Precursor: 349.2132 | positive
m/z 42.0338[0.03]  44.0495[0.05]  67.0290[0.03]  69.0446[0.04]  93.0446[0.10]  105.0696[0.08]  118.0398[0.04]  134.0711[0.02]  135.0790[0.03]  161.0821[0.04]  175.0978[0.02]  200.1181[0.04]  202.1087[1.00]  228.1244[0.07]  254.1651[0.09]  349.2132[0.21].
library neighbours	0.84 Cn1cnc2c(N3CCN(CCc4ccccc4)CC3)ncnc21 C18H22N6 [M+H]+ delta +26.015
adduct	[M+H]+
formula	C20H24N6
groups	tertiary amine; benzene ring; piperazine; pyrazole; pyrimidine
smiles	C1CN(CCc2ccccc2)CCN1c1cc(-n2cccn2)nc(C)n1
name	2-methyl-4-[4-(2-phenylethyl)piperazin-1-yl]-6-(1H-pyrazol-1-yl)pyrimidine
instrument	Orbitrap ID-X, MSn scans merged into one pseudo-MS2
collision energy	stepped or merged NCE 20/30/40/60
